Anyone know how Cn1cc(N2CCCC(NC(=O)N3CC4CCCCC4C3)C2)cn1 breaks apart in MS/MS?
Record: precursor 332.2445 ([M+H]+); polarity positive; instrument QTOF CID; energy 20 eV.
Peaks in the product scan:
strong (>30%): 126.1281 207.1250 332.2451
weak (<5%): 164.1188
